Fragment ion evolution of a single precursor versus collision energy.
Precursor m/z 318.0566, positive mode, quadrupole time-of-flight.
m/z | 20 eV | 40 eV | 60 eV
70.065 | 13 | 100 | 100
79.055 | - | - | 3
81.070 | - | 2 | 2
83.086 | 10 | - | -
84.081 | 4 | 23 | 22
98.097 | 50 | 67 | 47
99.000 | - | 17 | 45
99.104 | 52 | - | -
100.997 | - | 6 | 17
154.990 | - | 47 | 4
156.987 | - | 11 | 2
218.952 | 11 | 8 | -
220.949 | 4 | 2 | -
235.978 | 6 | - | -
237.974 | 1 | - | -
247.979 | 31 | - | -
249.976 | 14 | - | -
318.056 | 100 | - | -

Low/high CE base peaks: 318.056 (C13H17ClNO4S+) / 70.065 (C4H8N+).
adduct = [M+H]+
fragments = 247.979 C8H7ClNO4S+, 218.952 C7H4ClO4S+, 154.990 C7H4ClO2+, 99.104 C6H13N+, 98.097 C6H12N+, 84.081 C5H10N+, 70.065 C4H8N+
formula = C13H16ClNO4S
smiles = O=C(O)c1ccc(Cl)c(S(=O)(=O)N2CCCCCC2)c1
